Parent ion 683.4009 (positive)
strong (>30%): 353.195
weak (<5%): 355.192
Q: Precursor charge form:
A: [2M+Na]+
Q: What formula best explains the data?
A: C18H26N4O2
Q: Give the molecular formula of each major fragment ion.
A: 353.195 C18H26N4NaO2+
Q: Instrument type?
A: Bruker timsTOF Pro 2
Q: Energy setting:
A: 40 eV
Q: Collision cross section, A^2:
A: 259.0
